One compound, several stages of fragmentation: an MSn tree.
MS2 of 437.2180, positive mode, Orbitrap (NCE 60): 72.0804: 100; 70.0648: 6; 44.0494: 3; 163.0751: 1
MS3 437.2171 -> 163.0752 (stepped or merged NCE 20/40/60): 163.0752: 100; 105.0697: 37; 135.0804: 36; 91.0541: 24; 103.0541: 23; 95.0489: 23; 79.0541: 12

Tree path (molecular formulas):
C24H29N4O4+ -(C14H18N4O2)-> C10H11O2+
adduct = [M+H]+
formula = C24H28N4O4
smiles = COc1ccc2c(c1)CC(C(=O)Nc1ccc(-c3cn[nH]c3)cc1OCCN(C)C)CO2
name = chroman 1
